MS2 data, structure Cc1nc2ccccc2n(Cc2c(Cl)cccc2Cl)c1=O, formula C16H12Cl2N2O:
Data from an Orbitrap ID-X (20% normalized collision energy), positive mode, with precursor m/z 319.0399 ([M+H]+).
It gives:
319.0396   100%; 283.0637   3%; 255.0681   2%; 180.9841   3%; 160.0629   18%; 158.9762   17%
